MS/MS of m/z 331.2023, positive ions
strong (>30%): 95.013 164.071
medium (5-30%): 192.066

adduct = [M+H]+
neutral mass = 330.1943
candidate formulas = C11H28ClFN6O2 (+1.2 ppm), C16H27FN2O4 (-1.4 ppm), C19H26N2O3 (+2.1 ppm), C17H25F3N2O (+9.5 ppm); 25 CHNOPSFCl formulas within 10 ppm
formula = C19H26N2O3
smiles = O=C(NC1CC1C1CCCCC1)C1CCCN1C(=O)c1ccco1
instrument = Bruker timsTOF Pro 2
collision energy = stepped 20/40/60 eV
ccs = 187.7
